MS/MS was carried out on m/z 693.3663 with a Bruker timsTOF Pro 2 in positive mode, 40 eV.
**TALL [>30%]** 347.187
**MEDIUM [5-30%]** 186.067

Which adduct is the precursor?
[2M+H]+
Neutral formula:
C21H22N4O
Fragment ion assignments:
347.187 C21H23N4O+, 186.067 C10H8N3O+
Which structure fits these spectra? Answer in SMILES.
Cc1cc(C)c2c(c1)CCN(C(=O)c1cnn(-c3ccccn3)c1C)C2
